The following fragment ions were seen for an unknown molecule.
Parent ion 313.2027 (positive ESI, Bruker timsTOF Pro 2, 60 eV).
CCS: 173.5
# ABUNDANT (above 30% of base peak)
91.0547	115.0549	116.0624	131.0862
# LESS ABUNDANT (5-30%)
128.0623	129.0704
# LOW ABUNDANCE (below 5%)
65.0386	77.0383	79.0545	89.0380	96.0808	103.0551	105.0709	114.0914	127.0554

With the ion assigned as [M+H]+, the free molecule has mass 313.2027 - 1.0073 = 312.1954.
Formula: C18H24N4O, +1.3 ppm, RDBE 9 (one of 21 candidates at 10 ppm).
Top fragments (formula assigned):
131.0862 C10H11+, loss of C8H14N4O
129.0704 C10H9+, loss of C8H16N4O
128.0623 C10H8+, loss of C8H17N4O
116.0624 C9H8+, loss of C9H17N4O
115.0549 C9H7+, loss of C9H18N4O
103.0551 C8H7+, loss of C10H18N4O
91.0547 C7H7+, loss of C11H18N4O; benzyl/tropylium
Match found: C18H24N4O / c12ccc(CN3CCCC(O)(Cn4ccnn4)C3)cc1CCC2
